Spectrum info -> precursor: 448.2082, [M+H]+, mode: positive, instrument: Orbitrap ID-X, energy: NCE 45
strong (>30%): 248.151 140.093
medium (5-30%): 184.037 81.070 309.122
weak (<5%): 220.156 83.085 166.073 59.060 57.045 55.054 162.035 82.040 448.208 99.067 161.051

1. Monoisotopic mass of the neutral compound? 447.1994
2. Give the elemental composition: C21H24F3N7O
3. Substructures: amide, nitrile, benzene ring, trifluoromethyl
4. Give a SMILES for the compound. c1cc(CNC(=O)C2CCCC(Nc3nc(C)nc(NC)n3)C2)c(C(F)(F)F)cc1C#N
